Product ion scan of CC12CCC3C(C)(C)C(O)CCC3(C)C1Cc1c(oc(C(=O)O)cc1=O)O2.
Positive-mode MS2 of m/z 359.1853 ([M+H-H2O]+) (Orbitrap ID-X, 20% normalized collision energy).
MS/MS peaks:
Abundant: 359.1857 [C21H27O5+]. Less abundant: 95.0853 [C7H11+] 109.1010 [C8H13+] 121.1010 [C9H13+] 135.1167 [C10H15+] 163.1475 [C12H19+] 169.0132 [C7H5O5+] 190.1717 [C14H22+] 191.1795 [C14H23+] 197.0446 [C9H9O5+] 203.1796 [C15H23+] 211.0605 [C10H11O5+] 249.0766 [C13H13O5+] 263.0916 [C14H15O5+] 265.1075 [C14H17O5+] 289.1067 [C16H17O5+] 303.1232 [C17H19O5+]. Low abundance: 251.0918 [C13H15O5+] 277.1080 [C15H17O5+].
